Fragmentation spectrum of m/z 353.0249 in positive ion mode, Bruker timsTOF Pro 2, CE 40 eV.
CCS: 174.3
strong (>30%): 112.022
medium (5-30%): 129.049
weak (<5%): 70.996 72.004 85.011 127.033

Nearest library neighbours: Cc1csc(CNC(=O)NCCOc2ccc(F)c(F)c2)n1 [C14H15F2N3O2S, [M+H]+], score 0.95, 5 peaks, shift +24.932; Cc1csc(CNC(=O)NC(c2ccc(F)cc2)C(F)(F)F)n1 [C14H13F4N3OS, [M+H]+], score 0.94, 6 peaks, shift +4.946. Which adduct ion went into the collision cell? [M+H]+. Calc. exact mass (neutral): 352.0163. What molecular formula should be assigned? C12H11F3N2O3S2. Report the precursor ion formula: C12H12F3N2O3S2+. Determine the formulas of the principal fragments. 112.022 C5H6NS+. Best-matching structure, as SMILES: Cc1csc(CNS(=O)(=O)c2cc(C(F)(F)F)ccc2O)n1.
